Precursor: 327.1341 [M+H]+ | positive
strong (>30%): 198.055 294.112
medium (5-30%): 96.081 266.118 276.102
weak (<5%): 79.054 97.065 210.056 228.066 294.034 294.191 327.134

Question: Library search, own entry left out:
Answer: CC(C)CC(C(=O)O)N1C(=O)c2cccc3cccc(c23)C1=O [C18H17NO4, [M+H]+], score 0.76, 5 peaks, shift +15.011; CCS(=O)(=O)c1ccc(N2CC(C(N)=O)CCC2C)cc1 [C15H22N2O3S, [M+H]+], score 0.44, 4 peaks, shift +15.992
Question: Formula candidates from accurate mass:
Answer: C18H18N2O4 (+0.5 ppm), C10H19F5N2O4 (+1.0 ppm), C11H18N8O2S (-1.6 ppm), C13H21F3N2O2S (-2.3 ppm); 25 CHNOPSFCl formulas within 5 ppm
Question: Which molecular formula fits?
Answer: C18H18N2O4
Question: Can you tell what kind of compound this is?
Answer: Isoquinolones and derivatives
Question: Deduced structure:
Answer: O=C(CCCCCN1C(=O)c2cccc3cccc(c23)C1=O)NO
Question: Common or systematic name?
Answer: scriptaid
Question: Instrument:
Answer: Orbitrap ID-X
Question: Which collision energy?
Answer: 20% (normalized)
